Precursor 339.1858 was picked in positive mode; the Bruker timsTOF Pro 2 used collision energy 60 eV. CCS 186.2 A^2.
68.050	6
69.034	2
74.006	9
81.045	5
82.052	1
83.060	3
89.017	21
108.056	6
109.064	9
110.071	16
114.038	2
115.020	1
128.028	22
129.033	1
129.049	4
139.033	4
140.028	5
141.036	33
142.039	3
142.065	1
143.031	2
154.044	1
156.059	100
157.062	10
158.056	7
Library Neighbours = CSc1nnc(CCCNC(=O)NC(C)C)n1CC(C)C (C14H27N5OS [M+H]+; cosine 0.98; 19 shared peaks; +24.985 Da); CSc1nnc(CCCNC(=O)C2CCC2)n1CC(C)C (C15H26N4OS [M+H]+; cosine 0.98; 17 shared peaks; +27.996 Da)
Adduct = [M+H]+
Candidate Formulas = C16H32ClO3P (+2.3 ppm), C16H26N4O2S (+2.6 ppm), C13H25ClF2N6 (-3.6 ppm), C12H26N4O7 (-4.8 ppm), C19H28FO2P (-7.6 ppm); 36 CHNOPSFCl formulas within 10 ppm
Formula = C16H26N4O2S
Precursor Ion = C16H27N4O2S+
Fragments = 156.059 C6H10N3S+; 140.028 C5H6N3S+; 139.033 C6H7N2S+; 128.028 C4H6N3S+; 109.064 C7H9O+; 68.050 C4H6N+
Rdbe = 6
Smiles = CSc1nnc(CCCNC(=O)C2(C)COC2)n1C1CCCC1
